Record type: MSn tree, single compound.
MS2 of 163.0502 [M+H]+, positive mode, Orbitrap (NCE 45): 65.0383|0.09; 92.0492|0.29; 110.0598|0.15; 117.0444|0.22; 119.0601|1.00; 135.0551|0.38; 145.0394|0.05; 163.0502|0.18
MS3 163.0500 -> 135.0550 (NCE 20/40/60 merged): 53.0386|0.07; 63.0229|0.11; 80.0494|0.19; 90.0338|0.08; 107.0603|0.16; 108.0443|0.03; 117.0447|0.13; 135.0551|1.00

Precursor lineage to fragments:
C8H7N2O2+ -(CO)-> C7H7N2O+
{"formula": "C8H6N2O2", "smiles": "O=C(O)c1cnc2[nH]ccc2c1"}
